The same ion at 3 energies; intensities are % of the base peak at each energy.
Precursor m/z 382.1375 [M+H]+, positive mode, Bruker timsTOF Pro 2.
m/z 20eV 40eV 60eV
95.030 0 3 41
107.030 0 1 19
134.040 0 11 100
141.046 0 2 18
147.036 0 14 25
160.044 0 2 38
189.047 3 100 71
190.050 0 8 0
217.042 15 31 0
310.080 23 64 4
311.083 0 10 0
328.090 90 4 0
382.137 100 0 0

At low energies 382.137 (C21H18F2N3O2+) dominates the spectrum; 134.040 (C8H5FN+) does so at high energies.
1. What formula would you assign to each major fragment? 328.090 C17H12F2N3O2+, 310.080 C17H10F2N3O+, 217.042 C11H6FN2O2+, 134.040 C8H5FN+, 107.030 C7H4F+, 95.030 C6H4F+
2. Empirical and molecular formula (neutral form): C21H17F2N3O2
3. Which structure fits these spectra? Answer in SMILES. O=C(c1nn(-c2ccc(F)cc2)ccc1=O)N(c1ccc(F)cc1)C1CCC1
